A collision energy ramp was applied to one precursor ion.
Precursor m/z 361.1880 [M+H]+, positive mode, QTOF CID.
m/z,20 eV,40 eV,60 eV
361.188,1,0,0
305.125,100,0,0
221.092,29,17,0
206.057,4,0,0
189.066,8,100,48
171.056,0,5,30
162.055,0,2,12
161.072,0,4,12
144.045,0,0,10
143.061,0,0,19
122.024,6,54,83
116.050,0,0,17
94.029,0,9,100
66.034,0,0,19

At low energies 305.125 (C14H17N4O4+) dominates the spectrum; 94.029 (C5H4NO+) does so at high energies.
Question: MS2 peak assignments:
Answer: 305.125 C14H17N4O4+, 221.092 C11H13N2O3+, 189.066 C10H9N2O2+, 171.056 C10H7N2O+, 162.055 C9H8NO2+, 161.072 C9H9N2O+, 143.061 C9H7N2+, 122.024 C6H4NO2+
Question: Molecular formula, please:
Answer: C18H24N4O4
Question: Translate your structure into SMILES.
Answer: CCC(C)Oc1cc(C(=O)N2CC(OC)CC2c2nnc(C)o2)ccn1
